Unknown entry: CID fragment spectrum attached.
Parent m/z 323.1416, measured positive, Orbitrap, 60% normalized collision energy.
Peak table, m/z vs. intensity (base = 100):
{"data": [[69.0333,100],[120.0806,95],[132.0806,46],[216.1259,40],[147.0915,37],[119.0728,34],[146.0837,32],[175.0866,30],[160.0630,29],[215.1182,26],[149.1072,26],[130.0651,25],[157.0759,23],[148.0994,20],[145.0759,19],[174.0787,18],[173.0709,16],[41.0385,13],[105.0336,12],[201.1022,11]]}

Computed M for [M+H]+: 323.1416 - 1.0073 = 322.1343
Taking C16H22N2O3S from the 23 candidates at 5 ppm (-2.5 ppm error, RDBE 7).
Formulas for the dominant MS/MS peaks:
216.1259 C13H16N2O+, loss of C3H7O2S
147.0915 C9H11N2+, loss of C7H12O3S
146.0837 C9H10N2+, loss of C7H13O3S
132.0806 C9H10N+, loss of C7H13NO3S
120.0806 C8H10N+, loss of C8H13NO3S
119.0728 C8H9N+, loss of C8H14NO3S
69.0333 C4H5O+, loss of C12H18N2O2S
Substructure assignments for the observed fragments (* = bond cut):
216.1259 *Nc1ccc2c(c1)CN(C(=O)C1CC1)CC2
147.0915 *Nc1ccc2c(c1)CN(*)CC2
146.0837 *Nc1ccc2c(c1)CN(*)CC2
132.0806 *c1ccc2c(c1)CN(*)CC2
The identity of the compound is CC(C)S(=O)(=O)Nc1ccc2c(c1)CN(C(=O)C1CC1)CC2, formula C16H22N2O3S.
